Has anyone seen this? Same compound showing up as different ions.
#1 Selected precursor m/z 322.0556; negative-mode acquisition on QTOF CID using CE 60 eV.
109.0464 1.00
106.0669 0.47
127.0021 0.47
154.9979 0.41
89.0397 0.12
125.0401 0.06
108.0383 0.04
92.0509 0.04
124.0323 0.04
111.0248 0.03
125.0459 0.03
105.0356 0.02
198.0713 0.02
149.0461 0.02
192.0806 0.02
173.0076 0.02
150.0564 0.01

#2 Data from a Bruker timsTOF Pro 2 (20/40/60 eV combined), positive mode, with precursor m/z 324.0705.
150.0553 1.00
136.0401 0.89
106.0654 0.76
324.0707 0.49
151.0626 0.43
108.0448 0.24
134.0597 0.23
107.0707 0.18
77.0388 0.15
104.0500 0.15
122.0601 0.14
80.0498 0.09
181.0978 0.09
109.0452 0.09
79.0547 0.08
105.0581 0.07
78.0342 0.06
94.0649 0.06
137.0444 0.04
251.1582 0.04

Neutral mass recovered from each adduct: 323.0629 from 322.0556 as [M-H]-, 323.0632 from 324.0705 as [M+H]+.
Q: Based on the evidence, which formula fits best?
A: C15H14FNO4S
Q: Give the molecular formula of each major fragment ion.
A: from the [M+H]+ precursor, 150.0553 C8H8NO2+; 134.0597 C8H8NO+; 108.0448 C6H6NO+; 106.0654 C7H8N+; 77.0388 C6H5+
Q: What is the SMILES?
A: Cc1cc(C(=O)O)ccc1NS(=O)(=O)c1cc(F)ccc1C
